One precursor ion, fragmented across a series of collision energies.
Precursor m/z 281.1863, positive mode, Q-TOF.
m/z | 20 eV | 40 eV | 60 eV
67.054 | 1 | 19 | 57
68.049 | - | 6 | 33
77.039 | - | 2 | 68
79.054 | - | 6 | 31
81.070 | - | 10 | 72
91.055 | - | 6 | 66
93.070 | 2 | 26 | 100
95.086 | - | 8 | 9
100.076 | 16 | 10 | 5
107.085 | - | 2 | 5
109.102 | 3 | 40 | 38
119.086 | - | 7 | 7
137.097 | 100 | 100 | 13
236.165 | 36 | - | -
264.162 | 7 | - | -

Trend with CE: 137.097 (C9H13O+) dominant early, 93.070 (C7H9+) dominant late.
What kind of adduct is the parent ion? [M+H]+. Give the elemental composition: C15H24N2O3. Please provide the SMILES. COC1CC(C(N)=O)N(C(=O)C=C2CCC(C)CC2)C1.
